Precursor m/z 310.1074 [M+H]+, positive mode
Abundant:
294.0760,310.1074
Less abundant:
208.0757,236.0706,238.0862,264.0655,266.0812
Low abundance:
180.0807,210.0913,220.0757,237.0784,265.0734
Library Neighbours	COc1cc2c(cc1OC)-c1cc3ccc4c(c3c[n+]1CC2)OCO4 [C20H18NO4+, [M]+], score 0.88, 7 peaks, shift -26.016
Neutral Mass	309.1001
Candidate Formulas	C18H15NO4 (+0.1 ppm), C16H17F2NOS (+0.8 ppm), C15H16FNO5 (-3.6 ppm); 25 CHNOPSFCl formulas within 5 ppm
Formula	C18H15NO4
Fragments	294.0760 C17H12NO4+; 266.0812 C16H12NO3+; 264.0655 C16H10NO3+; 238.0862 C15H12NO2+; 236.0706 C15H10NO2+
Smiles	COc1cccc2c(=O)cc(-c3ccc4c(c3)OCO4)n(C)c12
Instrument	Orbitrap ID-X, MSn scans merged into one pseudo-MS2
Collision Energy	NCE 20/40/60 merged
